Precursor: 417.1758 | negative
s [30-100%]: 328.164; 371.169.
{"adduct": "[M+HCOO]-", "neutral_mass": "372.1773", "formula": "C17H23F3N4O2", "neutral_losses": "CH2O2 (formic acid from the adduct) to 371.169", "smiles": "FC(F)(F)c1ccccc1N1CCC(NC(=O)C(CCC)NC(N)=O)C1", "instrument": "Bruker timsTOF Pro 2", "collision_energy": "20 eV", "ccs": "192.8"}
